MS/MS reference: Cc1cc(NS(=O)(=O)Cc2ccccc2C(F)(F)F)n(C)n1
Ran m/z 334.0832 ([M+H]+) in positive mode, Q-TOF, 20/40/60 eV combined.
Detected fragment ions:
strong (>30%): 334.0836 270.1217 159.0424 110.0717 109.0451
medium (5-30%): 158.0387
